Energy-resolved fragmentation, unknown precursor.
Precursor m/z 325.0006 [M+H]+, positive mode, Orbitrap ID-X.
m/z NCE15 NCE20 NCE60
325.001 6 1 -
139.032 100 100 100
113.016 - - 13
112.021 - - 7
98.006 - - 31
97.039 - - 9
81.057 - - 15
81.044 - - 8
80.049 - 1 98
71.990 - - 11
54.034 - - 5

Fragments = 139.032 C6H7N2S+, 113.016 C4H5N2S+
Formula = C13H13BrN2OS
Smiles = Cc1ccc(OCCSc2ncccn2)c(Br)c1
